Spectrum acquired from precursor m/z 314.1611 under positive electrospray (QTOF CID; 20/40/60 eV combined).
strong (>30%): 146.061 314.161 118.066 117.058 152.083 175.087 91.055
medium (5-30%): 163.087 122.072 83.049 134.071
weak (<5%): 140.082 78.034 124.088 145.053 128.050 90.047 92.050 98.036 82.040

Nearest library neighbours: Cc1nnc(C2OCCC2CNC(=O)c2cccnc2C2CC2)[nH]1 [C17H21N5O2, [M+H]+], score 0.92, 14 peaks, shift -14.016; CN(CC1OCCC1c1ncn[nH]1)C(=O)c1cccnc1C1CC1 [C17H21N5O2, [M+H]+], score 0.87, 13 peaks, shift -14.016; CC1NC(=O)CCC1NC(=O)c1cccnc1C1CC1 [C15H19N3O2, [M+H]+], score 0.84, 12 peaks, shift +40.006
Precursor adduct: [M+H]+
Possible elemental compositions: C16H19N5O2 (-0.2 ppm), C10H25Cl2N7 (-3.3 ppm), C9H24N5O5P (+7.4 ppm); 25 CHNOPSFCl formulas within 10 ppm
Which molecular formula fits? C16H19N5O2
Annotate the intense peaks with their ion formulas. 175.087 C10H11N2O+, 152.083 C7H10N3O+, 146.061 C9H8NO+, 118.066 C8H8N+, 117.058 C8H7N+
Propose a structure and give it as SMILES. O=C(NCC1CCOC1c1ncn[nH]1)c1cccnc1C1CC1
